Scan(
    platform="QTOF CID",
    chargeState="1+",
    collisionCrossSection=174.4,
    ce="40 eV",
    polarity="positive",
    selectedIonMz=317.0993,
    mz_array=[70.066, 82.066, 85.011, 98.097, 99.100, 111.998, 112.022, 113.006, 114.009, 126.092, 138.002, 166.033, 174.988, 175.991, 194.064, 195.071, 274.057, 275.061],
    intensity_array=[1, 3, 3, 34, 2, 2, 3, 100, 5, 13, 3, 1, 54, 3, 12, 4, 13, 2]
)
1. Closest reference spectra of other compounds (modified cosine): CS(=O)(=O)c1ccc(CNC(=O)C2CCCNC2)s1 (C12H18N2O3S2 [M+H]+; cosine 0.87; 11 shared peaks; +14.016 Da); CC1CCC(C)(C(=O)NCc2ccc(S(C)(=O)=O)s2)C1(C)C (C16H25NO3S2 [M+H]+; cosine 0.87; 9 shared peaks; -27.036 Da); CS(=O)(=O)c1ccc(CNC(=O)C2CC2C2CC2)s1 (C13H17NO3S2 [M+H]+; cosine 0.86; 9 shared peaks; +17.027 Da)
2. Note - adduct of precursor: [M+H]+
3. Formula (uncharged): C13H20N2O3S2
4. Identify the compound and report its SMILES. O=S(C)(=O)c1ccc(CNC(=O)C2CCCNC2C)s1
